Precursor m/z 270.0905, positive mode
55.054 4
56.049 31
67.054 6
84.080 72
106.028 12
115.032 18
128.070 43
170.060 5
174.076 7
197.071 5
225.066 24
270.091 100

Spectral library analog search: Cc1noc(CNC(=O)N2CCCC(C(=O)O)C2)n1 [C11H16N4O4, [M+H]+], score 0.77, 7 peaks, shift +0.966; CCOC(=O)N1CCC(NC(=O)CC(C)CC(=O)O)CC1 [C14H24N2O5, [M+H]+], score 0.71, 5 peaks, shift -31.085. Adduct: [M+H]+. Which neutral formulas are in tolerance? C9H17F2N3S2 (+0.1 ppm), C11H15N3O3S (-0.7 ppm), C10H17ClFNO4 (+0.8 ppm), C14H11F4N (+1.7 ppm); 13 CHNOPSFCl formulas within 5 ppm. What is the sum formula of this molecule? C11H15N3O3S. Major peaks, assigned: 128.070 C6H10NO2+; 115.032 C4H7N2S+; 84.080 C5H10N+; 67.054 C5H7+; 56.049 C3H6N+. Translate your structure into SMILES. CCc1nnsc1C(=O)N1CCCC(C(=O)O)C1. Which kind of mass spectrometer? Orbitrap ID-X. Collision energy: NCE 20/45/60 merged.
